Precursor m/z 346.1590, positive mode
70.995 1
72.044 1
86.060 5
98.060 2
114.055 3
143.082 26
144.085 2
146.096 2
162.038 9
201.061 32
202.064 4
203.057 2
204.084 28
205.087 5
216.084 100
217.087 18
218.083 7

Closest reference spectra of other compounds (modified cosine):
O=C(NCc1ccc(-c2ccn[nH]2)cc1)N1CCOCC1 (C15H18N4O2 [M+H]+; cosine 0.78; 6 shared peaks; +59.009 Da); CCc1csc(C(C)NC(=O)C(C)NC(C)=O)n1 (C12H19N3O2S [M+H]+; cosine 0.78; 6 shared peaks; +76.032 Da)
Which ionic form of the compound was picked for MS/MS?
[M+H]+
What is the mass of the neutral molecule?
345.1511
Provide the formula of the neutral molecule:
C18H23N3O2S
PRECURSOR_FORMULA:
C18H24N3O2S+
Which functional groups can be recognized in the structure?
amide; tertiary amine; benzene ring; morpholine; thiazole
Which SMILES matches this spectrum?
CC(C)c1ccc(-c2ncc(CN3CCOC(C(N)=O)C3)s2)cc1
Which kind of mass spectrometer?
Bruker timsTOF Pro 2
Which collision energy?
40 eV
CCS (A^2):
188.3
